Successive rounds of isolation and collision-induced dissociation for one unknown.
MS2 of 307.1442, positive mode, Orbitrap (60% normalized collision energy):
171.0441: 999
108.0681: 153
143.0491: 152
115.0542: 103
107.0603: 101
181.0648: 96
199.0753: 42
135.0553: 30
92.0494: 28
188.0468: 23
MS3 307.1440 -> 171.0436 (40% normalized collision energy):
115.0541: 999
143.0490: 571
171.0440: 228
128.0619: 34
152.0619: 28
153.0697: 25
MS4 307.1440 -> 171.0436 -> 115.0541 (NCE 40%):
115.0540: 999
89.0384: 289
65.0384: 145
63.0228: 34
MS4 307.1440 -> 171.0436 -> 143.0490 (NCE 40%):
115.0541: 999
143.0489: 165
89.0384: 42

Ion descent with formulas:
C19H19N2O2+ -(C8H12N2)-> C11H7O2+ -(C2O2)-> C9H7+
C19H19N2O2+ -(C8H12N2)-> C11H7O2+ -(CO)-> C10H7O+
- Precursor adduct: [M+H]+
- Which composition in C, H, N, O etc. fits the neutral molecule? C19H18N2O2
- Report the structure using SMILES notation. CCOc1ccc2ccccc2c1C(=O)NCc1cccnc1
